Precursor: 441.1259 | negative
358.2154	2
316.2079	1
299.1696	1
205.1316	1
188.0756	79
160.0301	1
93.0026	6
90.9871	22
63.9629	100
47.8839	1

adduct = [M+HCOO]-
neutral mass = 396.1274
candidate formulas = C19H25ClN2O3S (+0.6 ppm), C16H20N4O8 (-1.1 ppm), C15H29N2O4PS2 (-7.4 ppm); 170 CHNOPSFCl formulas within 10 ppm
formula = C19H25ClN2O3S
fragments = 188.0756 C8H14NO2S-; 90.9871 C2H3O2S-; 63.9629 O2S-
smiles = O=C(NC1CC(c2ccccc2Cl)C1)N1CCC2(CCC2)S(=O)(=O)CC1
instrument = Bruker timsTOF Pro 2
collision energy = 60 eV
ccs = 204.2
